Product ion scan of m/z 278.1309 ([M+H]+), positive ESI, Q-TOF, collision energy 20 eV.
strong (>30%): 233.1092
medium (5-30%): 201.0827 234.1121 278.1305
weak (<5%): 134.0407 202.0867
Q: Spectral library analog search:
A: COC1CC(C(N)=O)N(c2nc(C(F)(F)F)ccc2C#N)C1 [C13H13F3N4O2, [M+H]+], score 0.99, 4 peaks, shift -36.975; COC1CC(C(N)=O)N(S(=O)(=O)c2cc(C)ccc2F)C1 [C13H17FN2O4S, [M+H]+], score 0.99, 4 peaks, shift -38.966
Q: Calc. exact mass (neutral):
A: 277.1227
Q: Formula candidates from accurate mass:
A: C12H21FNO3P (-2.5 ppm), C14H16FN3O2 (+3.5 ppm), C8H18F3N3O4 (-4.8 ppm); 19 CHNOPSFCl formulas within 10 ppm
Q: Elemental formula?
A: C14H16FN3O2
Q: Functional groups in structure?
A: amide, methoxy, tertiary amine, nitrile, benzene ring, pyrrolidine, aryl fluoride
Q: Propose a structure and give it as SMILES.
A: COC1CC(C(N)=O)N(Cc2cc(C#N)ccc2F)C1
Q: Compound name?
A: (2S,4S)-1-[(5-cyano-2-fluorophenyl)methyl]-4-methoxypyrrolidine-2-carboxamide
